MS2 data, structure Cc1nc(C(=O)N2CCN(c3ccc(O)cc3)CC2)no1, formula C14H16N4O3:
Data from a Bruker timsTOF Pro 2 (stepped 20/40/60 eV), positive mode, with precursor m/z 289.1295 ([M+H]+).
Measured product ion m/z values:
tall, over 30%	247.120, 230.093, 228.114, 205.098, 176.094, 175.087, 148.076, 138.066, 135.068, 134.060, 120.045
medium, 5 to 30%	146.060, 122.060, 107.049
